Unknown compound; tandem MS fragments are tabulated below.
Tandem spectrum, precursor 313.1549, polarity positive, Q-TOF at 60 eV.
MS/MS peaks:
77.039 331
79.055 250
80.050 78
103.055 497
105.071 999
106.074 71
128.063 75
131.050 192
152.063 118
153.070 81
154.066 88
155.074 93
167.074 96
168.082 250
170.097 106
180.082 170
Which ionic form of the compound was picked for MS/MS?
[M+H]+
Best-fit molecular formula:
C18H20N2O3
Candidate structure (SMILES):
O=C(O)C1CCN(C(=O)c2cccn2CCc2ccccc2)C1
